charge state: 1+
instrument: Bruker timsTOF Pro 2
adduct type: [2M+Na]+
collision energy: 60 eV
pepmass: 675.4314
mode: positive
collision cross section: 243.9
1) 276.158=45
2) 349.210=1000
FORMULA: C17H30N2O4
SMILES: N1(C(=O)C(C)(C)C2CCOCC2)CCCC(O)(CC(=O)NC)C1
